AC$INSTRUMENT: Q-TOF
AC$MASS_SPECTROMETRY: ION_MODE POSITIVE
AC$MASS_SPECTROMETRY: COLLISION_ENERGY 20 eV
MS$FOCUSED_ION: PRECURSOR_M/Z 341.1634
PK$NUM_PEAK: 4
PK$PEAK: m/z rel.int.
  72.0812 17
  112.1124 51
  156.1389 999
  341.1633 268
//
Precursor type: [M+H]+
Which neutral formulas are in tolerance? C9H25N8O2PS (+0.7 ppm), C17H25ClN2O3 (+2.2 ppm), C13H18F2N8O (-3.1 ppm), C20H21FN2O2 (-7.6 ppm); 49 CHNOPSFCl formulas within 10 ppm
Elemental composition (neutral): C17H25ClN2O3
Annotated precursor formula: C17H26ClN2O3+
DBE: 6
Annotation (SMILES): COc1ccc(NC(=O)C(NC2CCOCC2)C(C)C)cc1Cl
So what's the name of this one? N-(3-chloro-4-methoxyphenyl)-3-methyl-2-[(oxan-4-yl)amino]butanamide
